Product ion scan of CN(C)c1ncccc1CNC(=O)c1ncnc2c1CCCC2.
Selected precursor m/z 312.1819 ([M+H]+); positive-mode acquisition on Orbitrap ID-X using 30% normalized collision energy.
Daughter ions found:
{"MZ": [280.1556, 190.0974, 150.0769, 135.0914, 123.0913], "rel": [10, 14, 2, 100, 29]}
